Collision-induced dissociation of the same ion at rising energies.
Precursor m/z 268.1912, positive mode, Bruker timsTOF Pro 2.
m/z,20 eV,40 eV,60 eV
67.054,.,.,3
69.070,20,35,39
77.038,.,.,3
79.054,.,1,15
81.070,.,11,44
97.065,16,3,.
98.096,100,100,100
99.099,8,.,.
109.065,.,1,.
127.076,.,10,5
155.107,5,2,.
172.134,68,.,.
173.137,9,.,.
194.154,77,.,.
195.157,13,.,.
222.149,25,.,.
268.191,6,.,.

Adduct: [M+H]+
Fragments: 222.149 C13H20NO2+; 194.154 C12H20NO+; 172.134 C9H18NO2+; 98.096 C6H12N+; 97.065 C6H9O+; 81.070 C6H9+; 79.054 C6H7+; 69.070 C5H9+
Formula: C15H25NO3
Smiles: CCOC(=O)C1(NC(=O)C2CCCC2)CCCCC1
Name: ethyl 1-cyclopentaneamidocyclohexane-1-carboxylate
